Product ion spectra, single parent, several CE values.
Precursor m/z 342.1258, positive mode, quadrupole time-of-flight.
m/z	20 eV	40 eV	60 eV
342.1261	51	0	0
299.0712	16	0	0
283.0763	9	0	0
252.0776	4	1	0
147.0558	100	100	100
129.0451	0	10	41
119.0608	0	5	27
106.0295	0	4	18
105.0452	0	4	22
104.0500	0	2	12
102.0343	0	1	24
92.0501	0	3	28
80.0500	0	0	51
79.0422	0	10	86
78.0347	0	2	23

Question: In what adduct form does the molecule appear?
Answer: [M+H]+
Question: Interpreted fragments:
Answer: 299.0712 C15H10FN3O3+, 147.0558 C8H7N2O+, 129.0451 C8H5N2+, 119.0608 C7H7N2+, 80.0500 C5H6N+, 79.0422 C5H5N+
Question: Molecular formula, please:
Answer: C18H16FN3O3
Question: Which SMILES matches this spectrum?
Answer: CC(C)Oc1ccc(F)cc1NC(=O)c1cc(-c2cccnc2)on1
